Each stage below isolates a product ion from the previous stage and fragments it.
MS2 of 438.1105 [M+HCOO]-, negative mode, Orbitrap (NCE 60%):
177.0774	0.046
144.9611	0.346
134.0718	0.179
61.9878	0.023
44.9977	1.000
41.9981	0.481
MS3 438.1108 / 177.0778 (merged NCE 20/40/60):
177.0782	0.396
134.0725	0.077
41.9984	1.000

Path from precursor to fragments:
C19H22Cl2N5O3-, minus C11H13Cl2NO2 gives C8H9N4O-
1. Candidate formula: C18H21Cl2N5O
2. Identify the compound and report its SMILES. Cc1nc2n(n1)CC(NC(=O)N1CCCC1c1ccc(Cl)c(Cl)c1)CC2
